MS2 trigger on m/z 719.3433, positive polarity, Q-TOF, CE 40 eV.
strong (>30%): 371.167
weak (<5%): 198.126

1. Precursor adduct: [2M+Na]+
2. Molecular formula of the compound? C18H22F2N4O
3. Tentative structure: Cc1ccccc1CC1CCCN1C(=O)Nc1ccn(CC(F)F)n1
